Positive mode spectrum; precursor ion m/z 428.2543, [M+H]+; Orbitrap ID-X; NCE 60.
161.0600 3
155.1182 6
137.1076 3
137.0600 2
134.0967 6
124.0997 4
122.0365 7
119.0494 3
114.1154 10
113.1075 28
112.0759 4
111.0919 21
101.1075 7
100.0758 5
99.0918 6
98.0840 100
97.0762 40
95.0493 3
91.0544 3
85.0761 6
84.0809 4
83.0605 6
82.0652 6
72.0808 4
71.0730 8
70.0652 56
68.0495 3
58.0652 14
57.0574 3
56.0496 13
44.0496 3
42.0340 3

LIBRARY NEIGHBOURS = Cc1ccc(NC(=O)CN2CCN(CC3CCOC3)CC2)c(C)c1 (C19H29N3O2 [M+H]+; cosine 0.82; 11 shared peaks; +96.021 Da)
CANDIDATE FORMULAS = C24H33N3O4 (-0.2 ppm), C16H37N5O6S (+1.3 ppm), C18H39Cl2N5O2 (-2.5 ppm), C18H42N3O2PS2 (+3.3 ppm); 35 CHNOPSFCl formulas within 5 ppm
FORMULA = C24H33N3O4
NAME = ranolazine
SMILES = COc1ccccc1OCC(O)CN1CCN(CC(=O)Nc2c(C)cccc2C)CC1
